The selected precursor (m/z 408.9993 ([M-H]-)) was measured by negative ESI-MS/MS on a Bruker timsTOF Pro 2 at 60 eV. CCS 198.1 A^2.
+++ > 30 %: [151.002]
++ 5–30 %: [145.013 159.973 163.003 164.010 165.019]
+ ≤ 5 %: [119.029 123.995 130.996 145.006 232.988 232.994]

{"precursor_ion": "C18H12Cl2FN2O2S-", "fragments": "163.003 C9H4FS-; 151.002 C8H4FS-; 130.996 C8H3S-", "formula": "C18H13Cl2FN2O2S", "groups": "amide, benzene ring, thiophene, aryl fluoride, aryl chloride", "smiles": "CN(CC(=O)Nc1c(Cl)cccc1Cl)C(=O)c1cc2c(F)cccc2s1"}
